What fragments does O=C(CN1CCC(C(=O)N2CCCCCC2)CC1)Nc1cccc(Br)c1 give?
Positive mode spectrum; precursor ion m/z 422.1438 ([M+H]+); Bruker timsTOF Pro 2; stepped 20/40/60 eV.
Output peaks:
95.073 79
96.081 660
100.112 86
106.066 72
124.076 525
126.092 272
180.139 84
194.155 240
223.181 896
323.039 333
422.144 1000
Ion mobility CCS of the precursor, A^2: 202.1
